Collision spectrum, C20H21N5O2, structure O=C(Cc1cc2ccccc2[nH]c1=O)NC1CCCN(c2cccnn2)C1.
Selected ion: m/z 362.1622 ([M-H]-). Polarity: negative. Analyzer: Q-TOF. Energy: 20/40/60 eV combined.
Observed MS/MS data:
Intense: 158.061 362.163 | Moderate: 130.066 184.041 344.153 | Faint: 156.046 157.053 183.056
Ion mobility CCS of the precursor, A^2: 187.6
